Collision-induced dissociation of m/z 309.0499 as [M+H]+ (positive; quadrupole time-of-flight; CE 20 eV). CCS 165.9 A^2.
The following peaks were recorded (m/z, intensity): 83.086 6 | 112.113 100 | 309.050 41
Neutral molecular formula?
C11H17ClN2O2S2
Q: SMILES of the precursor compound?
CC1(C)CNCCC1NS(=O)(=O)c1sccc1Cl
